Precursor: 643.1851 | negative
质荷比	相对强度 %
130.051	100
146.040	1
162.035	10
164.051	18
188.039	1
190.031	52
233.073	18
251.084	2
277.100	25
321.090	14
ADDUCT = [2M-H]-
NEUTRAL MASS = 322.0965
FORMULA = C15H15FN2O5
FRAGMENTS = 233.073 C12H10FN2O2-; 190.031 C10H5FNO2-; 164.051 C9H7FNO-; 130.051 C5H8NO3-
SMILES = C1CN(C(=O)C2CC(=O)Nc3cc(F)ccc32)CC(C(=O)O)O1
INSTRUMENT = Bruker timsTOF Pro 2
COLLISION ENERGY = 60 eV
CCS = 223.3
